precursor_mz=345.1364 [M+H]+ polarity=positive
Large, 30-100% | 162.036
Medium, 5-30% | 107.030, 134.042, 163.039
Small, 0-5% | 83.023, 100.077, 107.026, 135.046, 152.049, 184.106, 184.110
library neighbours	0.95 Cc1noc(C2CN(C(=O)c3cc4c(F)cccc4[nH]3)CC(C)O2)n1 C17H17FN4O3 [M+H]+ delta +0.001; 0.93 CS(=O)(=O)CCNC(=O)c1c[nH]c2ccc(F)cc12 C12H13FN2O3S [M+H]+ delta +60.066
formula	C17H17FN4O3
smiles	Cc1noc(C2CN(C(=O)c3cc4cc(F)ccc4[nH]3)CC(C)O2)n1
instrument	Bruker timsTOF Pro 2
collision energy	40 eV
ccs	180.4
